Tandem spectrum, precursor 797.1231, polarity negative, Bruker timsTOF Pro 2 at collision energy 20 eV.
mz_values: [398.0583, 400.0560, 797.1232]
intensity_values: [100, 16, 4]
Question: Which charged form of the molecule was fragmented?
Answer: [2M-H]-
Question: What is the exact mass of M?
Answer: 399.0656
Question: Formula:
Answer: C16H18ClN3O5S
